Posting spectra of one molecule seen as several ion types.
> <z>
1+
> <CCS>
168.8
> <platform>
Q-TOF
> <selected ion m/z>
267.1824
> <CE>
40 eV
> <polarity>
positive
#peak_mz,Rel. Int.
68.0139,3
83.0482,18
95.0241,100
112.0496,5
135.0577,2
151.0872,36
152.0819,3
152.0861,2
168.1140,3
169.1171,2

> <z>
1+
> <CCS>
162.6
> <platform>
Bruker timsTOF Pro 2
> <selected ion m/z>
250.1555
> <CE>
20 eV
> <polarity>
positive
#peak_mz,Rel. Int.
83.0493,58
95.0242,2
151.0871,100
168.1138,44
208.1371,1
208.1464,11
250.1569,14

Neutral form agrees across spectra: 266.1751 from 267.1824 as [M+H]+; 266.1748 from 250.1555 as [M+H-NH3]+.
Question: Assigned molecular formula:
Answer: C13H22N4O2
Question: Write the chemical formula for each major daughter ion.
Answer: from the [M+H]+ precursor, 95.0241 C4H3N2O+
Question: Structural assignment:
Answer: CC(C)Cn1cc(C(=O)NC(C)(C)CC(N)=O)cn1
